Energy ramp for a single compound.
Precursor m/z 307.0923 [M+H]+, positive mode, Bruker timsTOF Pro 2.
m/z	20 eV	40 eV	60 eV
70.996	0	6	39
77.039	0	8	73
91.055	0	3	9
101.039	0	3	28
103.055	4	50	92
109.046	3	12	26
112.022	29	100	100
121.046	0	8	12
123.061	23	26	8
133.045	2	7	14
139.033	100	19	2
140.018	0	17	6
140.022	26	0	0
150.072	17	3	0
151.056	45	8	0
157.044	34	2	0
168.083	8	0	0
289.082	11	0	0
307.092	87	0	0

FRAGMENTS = 289.082 C15H14FN2OS+; 151.056 C9H8FO+; 150.072 C9H9FN+; 133.045 C9H6F+; 123.061 C8H8F+; 121.046 C8H6F+; 109.046 C7H6F+
FORMULA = C15H15FN2O2S
SMILES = Cc1nc(CC(=O)NC2(c3ccccc3F)COC2)cs1
